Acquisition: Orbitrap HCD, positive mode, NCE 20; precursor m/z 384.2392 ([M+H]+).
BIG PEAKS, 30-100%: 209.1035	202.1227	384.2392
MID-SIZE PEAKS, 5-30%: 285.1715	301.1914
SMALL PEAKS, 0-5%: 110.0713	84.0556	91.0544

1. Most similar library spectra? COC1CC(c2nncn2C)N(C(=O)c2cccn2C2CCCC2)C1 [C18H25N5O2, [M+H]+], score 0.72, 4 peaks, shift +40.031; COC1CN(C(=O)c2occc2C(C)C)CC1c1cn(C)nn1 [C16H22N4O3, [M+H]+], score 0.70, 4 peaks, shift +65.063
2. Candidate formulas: C21H29N5O2 (-0.5 ppm), C18H38FNO2S2 (-2.3 ppm), C18H35F2NO3S (+3.5 ppm); 17 CHNOPSFCl formulas within 5 ppm
3. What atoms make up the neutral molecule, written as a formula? C21H29N5O2
4. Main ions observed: 301.1914 C18H25N2O2+; 209.1035 C9H13N4O2+; 202.1227 C13H16NO+
5. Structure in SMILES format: COC1CC(c2nncn2C)N(C(=O)N2CCC(Cc3ccccc3)CC2)C1
